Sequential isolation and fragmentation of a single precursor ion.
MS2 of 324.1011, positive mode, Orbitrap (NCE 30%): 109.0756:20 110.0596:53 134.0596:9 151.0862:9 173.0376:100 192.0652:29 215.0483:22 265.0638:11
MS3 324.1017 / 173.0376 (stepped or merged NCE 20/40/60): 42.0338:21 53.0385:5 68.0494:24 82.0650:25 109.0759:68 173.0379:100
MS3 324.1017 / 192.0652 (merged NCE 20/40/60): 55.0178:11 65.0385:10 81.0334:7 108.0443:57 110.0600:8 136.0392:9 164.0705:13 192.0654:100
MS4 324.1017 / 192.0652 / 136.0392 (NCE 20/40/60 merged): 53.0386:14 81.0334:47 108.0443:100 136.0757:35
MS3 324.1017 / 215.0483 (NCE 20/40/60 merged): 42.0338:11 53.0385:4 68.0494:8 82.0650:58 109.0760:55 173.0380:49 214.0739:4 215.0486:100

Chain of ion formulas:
C14H18N3O4S+, minus C8H9NO2 gives C6H9N2O2S+
C14H18N3O4S+, minus C6H7NO gives C8H11N2O3S+
- In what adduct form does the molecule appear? [M+H]+
- Top-ranked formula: C14H17N3O4S
- Candidate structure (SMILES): CC1=NS(=O)(=O)NC(C)=C1CCC(=O)Nc1ccc(O)cc1
